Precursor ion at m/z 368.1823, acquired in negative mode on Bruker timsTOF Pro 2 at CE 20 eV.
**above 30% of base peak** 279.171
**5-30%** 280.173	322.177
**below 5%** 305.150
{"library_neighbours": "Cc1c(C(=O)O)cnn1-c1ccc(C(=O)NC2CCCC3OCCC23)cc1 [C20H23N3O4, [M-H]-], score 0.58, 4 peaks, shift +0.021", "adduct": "[M+HCOO]-", "candidate_formulas": "C14H27F2N3OS (-0.6 ppm), C16H25N3O4 (-1.3 ppm), C9H22F5N7 (-4.9 ppm), C19H24F3N (-6.1 ppm); 24 CHNOPSFCl formulas within 10 ppm", "formula": "C16H25N3O4", "rdbe": "6", "smiles": "C(N)(=O)NC(C(=O)NCCc1ccc(OC)c(OC)c1)C(C)C", "name": "(2S)-2-(carbamoylamino)-N-[2-(3,4-dimethoxyphenyl)ethyl]-3-methylbutanamide"}
